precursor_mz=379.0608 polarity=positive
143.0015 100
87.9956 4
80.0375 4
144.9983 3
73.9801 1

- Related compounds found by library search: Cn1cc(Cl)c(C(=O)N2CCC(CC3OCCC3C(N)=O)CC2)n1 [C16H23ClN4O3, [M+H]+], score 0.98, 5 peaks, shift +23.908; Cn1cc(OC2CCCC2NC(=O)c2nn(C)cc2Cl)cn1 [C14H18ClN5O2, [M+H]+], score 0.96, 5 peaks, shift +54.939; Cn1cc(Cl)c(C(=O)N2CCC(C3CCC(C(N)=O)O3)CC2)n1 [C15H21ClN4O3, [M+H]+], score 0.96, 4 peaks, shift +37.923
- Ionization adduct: [M+H]+
- Molecular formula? C14H14ClF3N4OS
- Which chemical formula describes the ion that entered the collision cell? C14H15ClF3N4OS+
- Proposed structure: Cn1cc(Cl)c(C(=O)N2CCC(c3nc(C(F)(F)F)cs3)CC2)n1
- Instrument: Bruker timsTOF Pro 2
- CE: 60 eV
- CCS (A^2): 176.2
